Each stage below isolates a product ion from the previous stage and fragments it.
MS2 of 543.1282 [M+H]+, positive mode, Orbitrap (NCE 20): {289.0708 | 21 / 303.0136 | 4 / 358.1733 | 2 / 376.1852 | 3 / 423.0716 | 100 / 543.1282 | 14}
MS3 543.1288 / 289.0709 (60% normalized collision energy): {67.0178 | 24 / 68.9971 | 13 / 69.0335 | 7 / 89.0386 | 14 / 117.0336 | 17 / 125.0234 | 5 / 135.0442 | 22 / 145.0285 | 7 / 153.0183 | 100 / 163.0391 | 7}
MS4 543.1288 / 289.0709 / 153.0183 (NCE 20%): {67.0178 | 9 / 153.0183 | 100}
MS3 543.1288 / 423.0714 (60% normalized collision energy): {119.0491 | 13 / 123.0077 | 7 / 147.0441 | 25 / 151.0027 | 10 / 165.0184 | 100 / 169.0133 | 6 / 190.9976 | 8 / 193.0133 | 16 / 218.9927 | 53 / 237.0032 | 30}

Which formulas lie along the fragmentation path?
C30H23O10+, minus C15H10O4 gives C15H13O6+, minus C8H8O2 gives C7H5O4+
C30H23O10+, minus C8H8O gives C22H15O9+
State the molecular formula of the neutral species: C30H22O10. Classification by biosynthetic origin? Shikimates and Phenylpropanoids; Flavonoids; Flavanones. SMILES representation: O=C1CC(c2ccc(O)cc2)Oc2cc(O)c(-c3c(O)cc(O)c4c3OC(c3ccc(O)cc3)CC4=O)c(O)c21. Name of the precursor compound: Rhusflavone.
